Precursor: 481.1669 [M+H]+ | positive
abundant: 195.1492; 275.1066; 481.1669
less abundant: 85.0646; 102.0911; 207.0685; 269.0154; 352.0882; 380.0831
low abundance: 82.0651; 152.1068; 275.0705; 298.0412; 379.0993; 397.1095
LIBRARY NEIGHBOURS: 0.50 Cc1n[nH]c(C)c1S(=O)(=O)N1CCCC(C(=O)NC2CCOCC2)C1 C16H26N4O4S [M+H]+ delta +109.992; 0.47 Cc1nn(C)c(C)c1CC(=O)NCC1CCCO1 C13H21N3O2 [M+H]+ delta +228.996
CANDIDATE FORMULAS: C20H37Cl2F2O2PS (-0.2 ppm), C22H29ClN4O4S (-0.4 ppm), C20H33O9PS (+2.8 ppm); 171 CHNOPSFCl formulas within 5 ppm
FORMULA: C22H29ClN4O4S
GROUPS: amide; sulfonamide; benzene ring; piperidine; pyrazole; aryl chloride
NAME: 1-{[1-(4-CHLOROPHENYL)-3,5-DIMETHYL-1H-PYRAZOL-4-YL]SULFONYL}-N-[(OXOLAN-2-YL)METHYL]PIPERIDINE-4-CARBOXAMIDE
SMILES: Clc1ccc(-n2nc(C)c(S(=O)(=O)N3CCC(C(=O)NCC4CCCO4)CC3)c2C)cc1
INSTRUMENT: Orbitrap ID-X
COLLISION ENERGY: NCE 20
